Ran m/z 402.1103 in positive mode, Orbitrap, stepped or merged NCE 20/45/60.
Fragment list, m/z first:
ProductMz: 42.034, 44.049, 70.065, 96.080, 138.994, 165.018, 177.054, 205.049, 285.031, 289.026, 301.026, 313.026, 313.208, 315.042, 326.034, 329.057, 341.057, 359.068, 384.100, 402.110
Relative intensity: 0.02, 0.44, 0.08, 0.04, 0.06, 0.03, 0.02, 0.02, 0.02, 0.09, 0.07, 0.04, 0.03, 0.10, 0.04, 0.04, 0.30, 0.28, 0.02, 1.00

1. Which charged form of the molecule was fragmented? [M+H]+
2. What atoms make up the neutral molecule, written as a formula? C21H20ClNO5
3. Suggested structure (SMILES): CN1CCC(c2c(O)cc(O)c3c(=O)cc(-c4ccccc4Cl)oc23)C1CO
4. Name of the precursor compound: riviciclib
